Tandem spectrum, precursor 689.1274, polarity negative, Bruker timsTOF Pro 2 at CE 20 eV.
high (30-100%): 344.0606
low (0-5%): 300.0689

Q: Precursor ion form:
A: [2M-H]-
Q: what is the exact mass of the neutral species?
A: 345.0671
Q: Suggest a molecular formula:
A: C17H15NO5S
Q: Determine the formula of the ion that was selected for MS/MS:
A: C34H29N2O10S2-
Q: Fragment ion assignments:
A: 344.0606 C17H14NO5S-
Q: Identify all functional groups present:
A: carboxylic acid; amide; sulfone; benzene ring
Q: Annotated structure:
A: c1cc(C(=O)N(C)C2CS(=O)(=O)c3ccccc32)ccc1C(=O)O
